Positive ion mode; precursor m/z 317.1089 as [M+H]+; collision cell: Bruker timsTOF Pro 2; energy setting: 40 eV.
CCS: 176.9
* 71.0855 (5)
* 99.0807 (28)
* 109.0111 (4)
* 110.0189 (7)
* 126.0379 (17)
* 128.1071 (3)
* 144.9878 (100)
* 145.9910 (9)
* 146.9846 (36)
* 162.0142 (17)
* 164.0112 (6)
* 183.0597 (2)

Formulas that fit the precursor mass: C7H12F4N8O2 (-1.0 ppm), C14H21ClN2O2S (+1.3 ppm), C12H17F5N2S (-5.2 ppm), C17H17FN2OS (-9.3 ppm); 61 CHNOPSFCl formulas within 10 ppm
Best-fit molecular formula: C14H21ClN2O2S
Main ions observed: 162.0142 C6H9ClNS+; 144.9878 C6H6ClS+; 128.1071 C7H14NO+; 126.0379 C6H8NS+; 110.0189 C6H6S+; 109.0111 C6H5S+; 99.0807 C6H11O+; 71.0855 C5H11+
IHD? 5
Detected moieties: amide, thiophene, aryl chloride
Please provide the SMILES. CC(C)(C)CC(=O)NCC(=O)NCCc1ccc(Cl)s1
